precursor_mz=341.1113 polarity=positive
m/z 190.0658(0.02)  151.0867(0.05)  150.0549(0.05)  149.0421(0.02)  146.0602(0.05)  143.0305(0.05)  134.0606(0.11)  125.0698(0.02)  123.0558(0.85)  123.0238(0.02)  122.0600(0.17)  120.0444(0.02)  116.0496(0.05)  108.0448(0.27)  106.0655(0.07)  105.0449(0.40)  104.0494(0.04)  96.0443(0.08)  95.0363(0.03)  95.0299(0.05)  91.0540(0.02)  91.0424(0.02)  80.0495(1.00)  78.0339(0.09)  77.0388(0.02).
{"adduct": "[M+H]+", "neutral_mass": "340.1035", "candidate_formulas": "C8H18Cl2N10O (-0.5 ppm), C16H15F3N2O3 (+1.6 ppm), C12H19F6O2P (+3.9 ppm), C13H19F3N2O3S (-8.3 ppm); 87 CHNOPSFCl formulas within 10 ppm", "formula": "C16H15F3N2O3", "fragments": "123.0558 C6H7N2O+, 108.0448 C6H6NO+, 105.0449 C6H5N2+, 80.0495 C5H6N+, 78.0339 C5H4N+", "rdbe": "9", "groups": "amide, benzene ring, pyridine, trifluoromethyl", "smiles": "CC(Oc1ccccc1C(F)(F)F)C(=O)NCc1ccnc(O)c1", "name": "N-[(2-hydroxypyridin-4-yl)methyl]-2-[2-(trifluoromethyl)phenoxy]propanamide", "instrument": "Bruker timsTOF Pro 2", "collision_energy": "60 eV", "ccs": "172.7"}
